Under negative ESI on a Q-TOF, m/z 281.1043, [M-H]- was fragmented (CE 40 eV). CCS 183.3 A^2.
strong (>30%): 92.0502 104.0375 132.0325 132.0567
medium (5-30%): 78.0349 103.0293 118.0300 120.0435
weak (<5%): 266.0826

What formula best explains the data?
C15H14N4O2
Predicted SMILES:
COc1cccc(-c2noc(NCc3ccncc3)n2)c1
